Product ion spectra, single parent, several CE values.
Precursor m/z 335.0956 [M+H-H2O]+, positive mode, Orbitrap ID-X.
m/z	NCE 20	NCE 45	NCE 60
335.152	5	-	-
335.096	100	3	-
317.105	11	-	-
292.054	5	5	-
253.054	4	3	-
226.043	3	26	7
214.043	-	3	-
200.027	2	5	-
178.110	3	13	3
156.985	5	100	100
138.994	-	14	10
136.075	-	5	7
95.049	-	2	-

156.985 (C7H3ClFO+) becomes the base peak at high energy, while 335.096 (C17H17ClFN2O2+) holds that role at low energy.
- Annotated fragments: 226.043 C11H10ClFNO+, 178.110 C10H14N2O+, 156.985 C7H3ClFO+
- Formula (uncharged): C17H18ClFN2O3
- Enter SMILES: O=C(c1c(F)cccc1Cl)N1CCN(CC(O)c2ccco2)CC1
